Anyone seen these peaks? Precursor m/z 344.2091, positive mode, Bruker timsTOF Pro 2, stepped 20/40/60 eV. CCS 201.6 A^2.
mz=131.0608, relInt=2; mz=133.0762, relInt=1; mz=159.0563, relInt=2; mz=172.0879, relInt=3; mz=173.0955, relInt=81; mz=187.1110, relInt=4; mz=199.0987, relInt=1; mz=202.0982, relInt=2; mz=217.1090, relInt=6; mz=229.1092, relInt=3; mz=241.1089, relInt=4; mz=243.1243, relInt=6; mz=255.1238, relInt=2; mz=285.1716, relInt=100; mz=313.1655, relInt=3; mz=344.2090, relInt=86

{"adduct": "[M+H]+", "formula": "C18H25N5O2", "fragments": "313.1655 C17H21N4O2+, 285.1716 C16H21N4O+, 243.1243 C13H15N4O+, 241.1089 C13H13N4O+, 217.1090 C11H13N4O+, 173.0955 C12H13O+, 172.0879 C10H10N3+", "smiles": "CNC(=O)C(CC(C)C)NC(=O)c1ccc(-n2nc(C)nc2C)cc1"}
